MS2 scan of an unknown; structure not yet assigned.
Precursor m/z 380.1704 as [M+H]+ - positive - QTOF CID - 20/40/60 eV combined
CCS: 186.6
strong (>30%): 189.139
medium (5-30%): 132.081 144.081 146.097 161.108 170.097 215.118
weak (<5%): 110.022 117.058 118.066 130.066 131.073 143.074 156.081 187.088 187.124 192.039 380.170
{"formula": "C18H20F3N5O", "smiles": "FC(F)(F)Cn1cc(NC(=O)N2CCCN3c4ccccc4CC3C2)cn1"}
